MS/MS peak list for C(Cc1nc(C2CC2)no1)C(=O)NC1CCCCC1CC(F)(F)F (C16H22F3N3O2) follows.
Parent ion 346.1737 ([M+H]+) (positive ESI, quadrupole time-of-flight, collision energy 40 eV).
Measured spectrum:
> 30 %:
81.0708 [C6H9+], 83.0611 [C4H7N2+], 100.0400, 125.0767
5–30 %:
84.0452 [C4H6NO+], 123.0423 [C5H6F3+], 145.0829 [C8H11F2+], 165.0887 [C8H12F3+]
CCS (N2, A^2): 180.2
